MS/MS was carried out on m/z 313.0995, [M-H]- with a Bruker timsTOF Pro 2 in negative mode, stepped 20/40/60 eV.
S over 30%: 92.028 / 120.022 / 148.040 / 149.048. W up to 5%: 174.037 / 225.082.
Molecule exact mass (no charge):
314.1067
Which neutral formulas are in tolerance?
C17H15FN2O3 (+0.3 ppm), C14H20Cl2N4 (+0.9 ppm), C16H20ClFO3 (-5.5 ppm); 54 CHNOPSFCl formulas within 10 ppm
So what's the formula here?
C17H15FN2O3
Candidate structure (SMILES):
N#Cc1cc(F)ccc1COc1ccc(C(=O)NCCO)cc1
